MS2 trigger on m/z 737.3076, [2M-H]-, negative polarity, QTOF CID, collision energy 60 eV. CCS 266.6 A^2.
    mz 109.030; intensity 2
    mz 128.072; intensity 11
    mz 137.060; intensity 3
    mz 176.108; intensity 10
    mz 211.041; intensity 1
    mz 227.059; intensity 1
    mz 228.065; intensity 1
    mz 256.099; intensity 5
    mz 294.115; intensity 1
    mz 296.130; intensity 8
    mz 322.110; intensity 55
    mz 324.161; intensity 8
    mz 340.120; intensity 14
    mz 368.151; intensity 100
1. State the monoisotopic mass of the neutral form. 369.1576
2. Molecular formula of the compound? C21H23NO5
3. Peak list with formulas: 368.151 C21H22NO5-; 340.120 C19H18NO5-; 322.110 C19H16NO4-; 176.108 C11H14NO-; 128.072 C6H10NO2-
4. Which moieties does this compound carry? carboxylic acid, amide, benzene ring, piperidine
5. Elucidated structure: CCOc1ccccc1Oc1ccccc1C(=O)N1CCC(C(=O)O)CC1
6. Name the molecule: 1-[2-(2-ethoxyphenoxy)benzoyl]piperidine-4-carboxylic acid
